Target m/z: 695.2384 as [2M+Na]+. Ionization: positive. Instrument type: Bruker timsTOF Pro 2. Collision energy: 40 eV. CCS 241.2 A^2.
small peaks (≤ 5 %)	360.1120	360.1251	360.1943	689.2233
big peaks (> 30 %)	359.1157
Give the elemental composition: C15H20N4O3S
